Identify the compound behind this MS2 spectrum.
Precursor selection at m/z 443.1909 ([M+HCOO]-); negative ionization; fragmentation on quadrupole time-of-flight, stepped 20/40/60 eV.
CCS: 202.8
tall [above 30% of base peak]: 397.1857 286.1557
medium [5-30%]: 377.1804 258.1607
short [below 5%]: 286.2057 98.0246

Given [M+HCOO]-, one obtains M = 443.1909 - 44.9982 = 398.1927 Da.
Mass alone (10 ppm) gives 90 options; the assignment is C19H25F3N4O2, error -0.7 ppm, RDBE 8.
Interpreting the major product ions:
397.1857 C19H24F3N4O2-, loss of formic acid from the adduct (CH2O2)
286.1557 C16H20N3O2-, loss of C4H6F3NO2
258.1607 C15H20N3O-, loss of C5H6F3NO3
Best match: N-(2-cyclopentyl-4,5,6,7-tetrahydro-2H-indazol-7-yl)-5-oxo-1-(2,2,2-trifluoroethyl)pyrrolidine-3-carboxamide (C19H25F3N4O2), SMILES O=C(NC1CCCc2cn(C3CCCC3)nc21)C1CC(=O)N(CC(F)(F)F)C1
